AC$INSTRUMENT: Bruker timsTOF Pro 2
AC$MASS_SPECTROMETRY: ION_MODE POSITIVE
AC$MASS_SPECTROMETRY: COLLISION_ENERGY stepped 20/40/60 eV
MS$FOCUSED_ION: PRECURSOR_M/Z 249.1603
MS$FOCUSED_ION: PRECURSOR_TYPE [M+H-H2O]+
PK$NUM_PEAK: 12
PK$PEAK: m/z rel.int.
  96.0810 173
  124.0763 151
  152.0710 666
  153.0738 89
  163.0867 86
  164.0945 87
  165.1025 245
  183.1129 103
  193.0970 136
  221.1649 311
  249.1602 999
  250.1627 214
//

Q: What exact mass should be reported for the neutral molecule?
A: 266.1630
Q: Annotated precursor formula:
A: C14H21N2O2+
Q: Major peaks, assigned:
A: 221.1649 C13H21N2O+; 165.1025 C9H13N2O+; 152.0710 C8H10NO2+; 124.0763 C7H10NO+; 96.0810 C6H10N+
Q: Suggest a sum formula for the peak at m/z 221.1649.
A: C13H21N2O+
Q: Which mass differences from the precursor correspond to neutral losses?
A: CO (carbon monoxide) to 221.1649
Q: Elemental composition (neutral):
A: C14H22N2O3
Q: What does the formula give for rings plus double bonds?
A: 5
Q: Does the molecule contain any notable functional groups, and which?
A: amide; alcohol
Q: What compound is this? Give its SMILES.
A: CN(C(=O)c1cc(C(C)(C)C)on1)C1CCCC1O
